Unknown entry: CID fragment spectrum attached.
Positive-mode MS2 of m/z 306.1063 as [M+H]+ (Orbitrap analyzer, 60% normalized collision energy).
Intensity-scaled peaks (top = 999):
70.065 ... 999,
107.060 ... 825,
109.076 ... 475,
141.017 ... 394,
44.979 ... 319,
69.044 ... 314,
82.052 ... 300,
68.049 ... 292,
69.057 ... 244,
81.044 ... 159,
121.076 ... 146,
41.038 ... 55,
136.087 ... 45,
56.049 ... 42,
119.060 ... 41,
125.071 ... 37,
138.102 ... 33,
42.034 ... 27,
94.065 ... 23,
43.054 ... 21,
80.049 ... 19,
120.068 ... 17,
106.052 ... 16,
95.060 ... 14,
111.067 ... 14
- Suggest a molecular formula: C15H16FN3OS
- Inferred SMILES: O=C(CSc1ccc(F)cc1)N1CC(Cn2ccnc2)C1
